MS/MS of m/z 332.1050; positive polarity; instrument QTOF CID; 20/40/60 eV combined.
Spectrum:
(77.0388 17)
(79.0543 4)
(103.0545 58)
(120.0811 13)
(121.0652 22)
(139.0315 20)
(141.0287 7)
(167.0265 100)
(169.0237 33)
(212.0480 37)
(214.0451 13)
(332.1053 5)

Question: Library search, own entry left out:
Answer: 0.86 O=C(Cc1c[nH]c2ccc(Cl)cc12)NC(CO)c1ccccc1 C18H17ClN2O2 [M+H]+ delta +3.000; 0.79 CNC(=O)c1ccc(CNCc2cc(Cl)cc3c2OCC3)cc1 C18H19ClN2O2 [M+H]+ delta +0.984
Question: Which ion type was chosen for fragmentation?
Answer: [M+H]+
Question: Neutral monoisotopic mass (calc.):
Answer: 331.0975
Question: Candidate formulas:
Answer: C18H18ClNO3 (+0.6 ppm), C15H19ClFNO4 (-2.8 ppm), C16H15ClFN5 (-6.9 ppm); 70 CHNOPSFCl formulas within 10 ppm
Question: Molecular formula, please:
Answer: C18H18ClNO3
Question: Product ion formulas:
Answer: 212.0480 C10H11ClNO2+, 167.0265 C9H8ClO+, 103.0545 C8H7+
Question: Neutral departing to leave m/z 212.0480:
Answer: C8H8O
Question: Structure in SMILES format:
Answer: O=C(Cc1cc(Cl)cc2c1OCC2)NC(CO)c1ccccc1
